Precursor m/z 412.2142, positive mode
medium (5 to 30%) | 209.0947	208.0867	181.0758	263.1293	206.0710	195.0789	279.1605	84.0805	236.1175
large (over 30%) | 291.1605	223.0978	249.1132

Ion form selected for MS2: [M+H]+
Chemical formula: C25H25N5O
Based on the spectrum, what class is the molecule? Organoheterocyclic compounds > Pyrroles > Substituted pyrroles
Predicted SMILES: O=C(Cn1cc(-c2ccccc2)c2ncnc(N3CCCCC3)c21)Nc1ccccc1
Which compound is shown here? N-PHENYL-2-[7-PHENYL-4-(PIPERIDIN-1-YL)-5H-PYRROLO[3,2-D]PYRIMIDIN-5-YL]ACETAMIDE
Instrument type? Orbitrap ID-X
CE: NCE 60
